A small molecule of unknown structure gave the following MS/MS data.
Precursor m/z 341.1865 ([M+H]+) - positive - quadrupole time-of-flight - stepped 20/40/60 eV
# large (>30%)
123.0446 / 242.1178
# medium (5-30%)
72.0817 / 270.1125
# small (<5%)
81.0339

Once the [M+H]+ adduct is accounted for, M = 341.1865 - 1.0073 = 340.1792 Da.
42 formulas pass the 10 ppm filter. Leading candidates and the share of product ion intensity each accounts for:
C13H24N8OS -0.5 ppm, 100%
C20H24N2O3 +1.6 ppm, 100%
C16H20N8O +9.5 ppm, 100%
The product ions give C20H24N2O3 and C16H20N8O the same support; formula: C20H24N2O3 (+1.6 ppm, RDBE 10).
Given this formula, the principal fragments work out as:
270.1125 C16H16NO3+, loss of pyrrolidine (C4H9N)
242.1178 C15H16NO2+, loss of C5H9NO
123.0446 C7H7O2+, loss of C13H18N2O
81.0339 C5H5O+, loss of C15H20N2O2
72.0817 C4H10N+, loss of C16H15NO3
Identified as Cc1cc(C(=O)NC(Cc2ccccc2)C(=O)N2CCCC2)c(C)o1 (molecular formula C20H24N2O3).
